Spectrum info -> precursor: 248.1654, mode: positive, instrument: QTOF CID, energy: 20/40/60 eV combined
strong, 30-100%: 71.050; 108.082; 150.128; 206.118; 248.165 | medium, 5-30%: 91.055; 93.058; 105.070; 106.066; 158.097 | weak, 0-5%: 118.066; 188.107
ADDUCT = [M+H]+
FORMULA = C15H21NO2
GROUPS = amide, benzene ring
SMILES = Cc1cccc(C(C)C)c1NC(=O)C1CCCO1
